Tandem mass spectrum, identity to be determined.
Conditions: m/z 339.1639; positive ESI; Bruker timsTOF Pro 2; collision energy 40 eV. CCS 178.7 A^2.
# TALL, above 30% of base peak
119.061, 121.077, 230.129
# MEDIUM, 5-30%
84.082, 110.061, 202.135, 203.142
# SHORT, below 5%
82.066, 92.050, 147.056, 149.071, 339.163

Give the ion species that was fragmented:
[M+H]+
State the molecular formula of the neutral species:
C16H20F2N4O2
Canonical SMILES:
O=C(NCC(F)F)C1CCCCN1C(=O)c1ccnc(C2CC2)n1
